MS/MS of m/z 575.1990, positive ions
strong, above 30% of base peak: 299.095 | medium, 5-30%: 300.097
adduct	[2M+Na]+
formula	C13H16N4OS
instrument	Bruker timsTOF Pro 2
collision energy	40 eV
ccs	235.6
